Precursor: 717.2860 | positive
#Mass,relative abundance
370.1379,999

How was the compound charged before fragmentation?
[2M+Na]+
How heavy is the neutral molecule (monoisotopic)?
347.1481
Chemical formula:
C17H21N3O5
For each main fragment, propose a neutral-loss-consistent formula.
370.1379 C17H21N3NaO5+
MS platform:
Bruker timsTOF Pro 2
CE:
20/40/60 eV combined
CCS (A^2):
245.8
